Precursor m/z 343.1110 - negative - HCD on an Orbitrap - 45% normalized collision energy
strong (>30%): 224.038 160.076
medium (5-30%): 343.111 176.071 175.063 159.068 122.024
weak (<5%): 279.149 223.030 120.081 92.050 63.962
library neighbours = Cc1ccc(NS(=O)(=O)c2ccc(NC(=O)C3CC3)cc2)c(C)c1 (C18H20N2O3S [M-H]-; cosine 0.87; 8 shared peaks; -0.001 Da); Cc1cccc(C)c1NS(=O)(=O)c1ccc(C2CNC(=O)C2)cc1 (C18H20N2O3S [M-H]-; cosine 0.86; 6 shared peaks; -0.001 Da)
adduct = [M-H]-
neutral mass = 344.1195
formula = C18H20N2O3S
groups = amide; aniline nitrogen; sulfonamide; benzene ring
smiles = Cc1cccc(C)c1NS(=O)(=O)c1ccc(NC(=O)C2CC2)cc1
